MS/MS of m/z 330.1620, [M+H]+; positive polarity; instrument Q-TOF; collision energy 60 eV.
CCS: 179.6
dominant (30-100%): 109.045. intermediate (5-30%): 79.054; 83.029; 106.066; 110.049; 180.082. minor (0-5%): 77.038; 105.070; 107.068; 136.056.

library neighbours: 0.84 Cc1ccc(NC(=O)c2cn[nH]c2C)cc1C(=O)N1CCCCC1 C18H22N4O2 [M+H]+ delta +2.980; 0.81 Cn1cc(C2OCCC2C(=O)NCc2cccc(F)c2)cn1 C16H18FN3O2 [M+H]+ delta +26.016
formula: C18H20FN3O2
fragments: 109.045 C7H6F+; 106.066 C7H8N+; 79.054 C6H7+
smiles: NC(=O)C(NCCNC(=O)Cc1cccc(F)c1)c1ccccc1
